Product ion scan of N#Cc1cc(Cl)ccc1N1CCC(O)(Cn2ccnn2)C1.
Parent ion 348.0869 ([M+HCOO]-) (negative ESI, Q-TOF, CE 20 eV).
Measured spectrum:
302.083 21 <C14H13ClN5O->; 219.035 100 <C11H8ClN2O->; 68.026 19 <C2H2N3->
